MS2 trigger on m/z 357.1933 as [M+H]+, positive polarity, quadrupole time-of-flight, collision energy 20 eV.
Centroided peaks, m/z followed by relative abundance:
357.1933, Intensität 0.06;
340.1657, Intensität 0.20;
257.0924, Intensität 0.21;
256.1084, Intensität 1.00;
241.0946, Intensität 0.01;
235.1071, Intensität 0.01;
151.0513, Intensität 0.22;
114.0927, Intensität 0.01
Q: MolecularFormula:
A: C19H24N4O3
Q: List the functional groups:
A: amide, benzene ring
Q: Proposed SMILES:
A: C(c1ccc(NC(=O)c2cc(C(N)=O)cn2C)cc1)N(C(C)=O)C(C)C
Q: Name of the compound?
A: 1-methyl-N2-(4-{[N-(propan-2-yl)acetamido]methyl}phenyl)-1H-pyrrole-2,4-dicarboxamide
